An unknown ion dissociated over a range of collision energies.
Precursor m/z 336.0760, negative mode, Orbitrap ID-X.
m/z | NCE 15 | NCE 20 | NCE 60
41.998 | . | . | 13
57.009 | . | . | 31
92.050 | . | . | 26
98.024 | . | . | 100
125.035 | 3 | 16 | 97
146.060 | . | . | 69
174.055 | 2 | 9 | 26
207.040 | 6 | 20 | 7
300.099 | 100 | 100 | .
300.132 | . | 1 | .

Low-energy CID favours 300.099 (C15H14N3O4-), whereas high-energy CID favours 98.024 (C4H4NO2-).
1. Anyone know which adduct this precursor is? [M+Cl]-
2. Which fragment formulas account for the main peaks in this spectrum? 300.099 C15H14N3O4-; 207.040 C9H7N2O4-; 174.055 C10H8NO2-; 146.060 C9H8NO-; 125.035 C5H5N2O2-; 98.024 C4H4NO2-; 92.050 C6H6N-; 57.009 CHN2O-
3. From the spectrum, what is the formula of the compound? C15H15N3O4
4. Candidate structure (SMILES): O=C(CCC(=O)Nc1ccccc1)NNC(=O)c1ccco1
